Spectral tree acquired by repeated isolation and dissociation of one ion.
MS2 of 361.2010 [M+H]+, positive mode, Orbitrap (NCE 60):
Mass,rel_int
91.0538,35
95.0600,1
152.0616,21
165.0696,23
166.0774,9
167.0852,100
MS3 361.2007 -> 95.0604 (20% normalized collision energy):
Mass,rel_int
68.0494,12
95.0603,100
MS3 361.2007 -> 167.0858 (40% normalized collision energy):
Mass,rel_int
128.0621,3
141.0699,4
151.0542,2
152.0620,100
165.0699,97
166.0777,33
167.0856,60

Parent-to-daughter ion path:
C22H25N4O+ -(C17H18N2O)-> C5H7N2+
C22H25N4O+ -(C9H14N4O)-> C13H11+
formula: C22H24N4O
class: Benzenoids > Benzene and substituted derivatives > Diphenylmethanes
smiles: O=C(NCCc1cnc[nH]1)C1CN(C(c2ccccc2)c2ccccc2)C1
